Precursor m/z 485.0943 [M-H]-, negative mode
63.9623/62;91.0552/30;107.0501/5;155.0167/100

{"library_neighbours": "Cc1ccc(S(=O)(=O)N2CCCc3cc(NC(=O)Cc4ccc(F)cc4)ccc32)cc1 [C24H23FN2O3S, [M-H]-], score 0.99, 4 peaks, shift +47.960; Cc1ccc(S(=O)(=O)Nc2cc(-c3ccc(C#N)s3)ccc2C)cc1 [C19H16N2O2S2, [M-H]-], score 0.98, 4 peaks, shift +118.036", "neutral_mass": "486.1016", "formula": "C24H23ClN2O5S", "fragments": "155.0167 C7H7O2S-; 107.0501 C7H7O-; 91.0552 C7H7-; 63.9623 O2S-", "smiles": "Cc1ccc(S(=O)(=O)N(CC(=O)Nc2ccc3c(c2)OCCO3)Cc2ccc(Cl)cc2)cc1", "instrument": "Orbitrap ID-X, MSn scans merged into one pseudo-MS2", "collision_energy": "NCE 15/20/40/60 merged"}
